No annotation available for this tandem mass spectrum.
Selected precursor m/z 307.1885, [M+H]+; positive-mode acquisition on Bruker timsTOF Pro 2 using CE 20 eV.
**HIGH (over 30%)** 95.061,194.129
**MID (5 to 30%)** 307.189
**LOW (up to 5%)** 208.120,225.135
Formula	C14H22N6O2
Smiles	C1C(OC)CN(Cc2ccnn2C)C1c1n[nH]c(=O)n1CC
